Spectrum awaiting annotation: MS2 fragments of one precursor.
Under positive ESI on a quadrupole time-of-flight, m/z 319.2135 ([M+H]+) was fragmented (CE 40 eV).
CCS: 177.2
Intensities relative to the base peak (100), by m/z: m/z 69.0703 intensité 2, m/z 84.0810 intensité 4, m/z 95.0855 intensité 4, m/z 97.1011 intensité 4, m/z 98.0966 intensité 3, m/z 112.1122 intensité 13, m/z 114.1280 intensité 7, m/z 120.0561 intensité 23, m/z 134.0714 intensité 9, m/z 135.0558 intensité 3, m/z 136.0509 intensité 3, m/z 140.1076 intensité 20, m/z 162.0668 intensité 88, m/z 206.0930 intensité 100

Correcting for [M+H]+, the parent compound comes out at 319.2135 - 1.0073 = 318.2062 Da.
How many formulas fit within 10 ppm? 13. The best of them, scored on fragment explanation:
C10H26N10S -0.1 ppm, 56%
C17H26N4O2 +2.0 ppm, 100%
C15H31N2O3P -3.2 ppm, 99%
C16H31ClN2O2 -3.7 ppm, 99%
C12H27ClN8 +4.7 ppm, 89%
Fragments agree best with C17H26N4O2, which has 7 rings plus double bonds and a +2.0 ppm error.
Identify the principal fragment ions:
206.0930 C10H12N3O2+, loss of C7H15N
162.0668 C8H8N3O+, loss of C9H19NO
140.1076 C8H14NO+, loss of C9H13N3O
120.0561 C6H6N3+, loss of C11H21NO2
112.1122 C7H14N+, loss of C10H13N3O2
Fragmentation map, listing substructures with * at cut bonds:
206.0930 *C(=O)Nc1cccnc1N1CCOCC1
140.1076 *C(=O)N1CCCCCCC1
112.1122 *N1CCCCCCC1
Match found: C17H26N4O2 / O=C(Nc1cccnc1N1CCOCC1)N1CCCCCCC1
